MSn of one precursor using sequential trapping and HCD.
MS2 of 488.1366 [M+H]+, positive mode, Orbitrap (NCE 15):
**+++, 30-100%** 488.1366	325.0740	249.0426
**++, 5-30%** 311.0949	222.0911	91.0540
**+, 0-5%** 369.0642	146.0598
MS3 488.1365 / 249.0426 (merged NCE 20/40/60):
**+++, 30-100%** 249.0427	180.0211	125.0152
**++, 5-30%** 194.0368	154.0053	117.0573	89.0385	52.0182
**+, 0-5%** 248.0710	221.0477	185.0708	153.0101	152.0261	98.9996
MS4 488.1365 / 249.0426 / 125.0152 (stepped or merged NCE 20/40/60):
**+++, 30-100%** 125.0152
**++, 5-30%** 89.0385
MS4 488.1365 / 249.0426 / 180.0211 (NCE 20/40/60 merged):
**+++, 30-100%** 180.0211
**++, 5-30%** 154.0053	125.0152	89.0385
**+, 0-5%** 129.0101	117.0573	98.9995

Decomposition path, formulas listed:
C27H23ClN3O4+, minus C15H13NO2 gives C12H10ClN2O2+, minus C5H4N2O2 gives C7H6Cl+
Neutral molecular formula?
C27H22ClN3O4
What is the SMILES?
Cn1nc(C(=O)N(Cc2ccccc2)Cc2ccc(C(=O)O)cc2)c2c1-c1cc(Cl)ccc1OC2
Which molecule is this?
Nidufexor
